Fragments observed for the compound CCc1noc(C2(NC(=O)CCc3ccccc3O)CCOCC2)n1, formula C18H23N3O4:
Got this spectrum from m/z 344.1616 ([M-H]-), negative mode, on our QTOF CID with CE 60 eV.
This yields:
93.0347   12 (C6H5O-), 106.0432   5, 108.0456   2 (C6H6NO-), 117.0340   7, 119.0506   100 (C8H7O-), 147.0454   49 (C9H7O2-), 168.0660   12
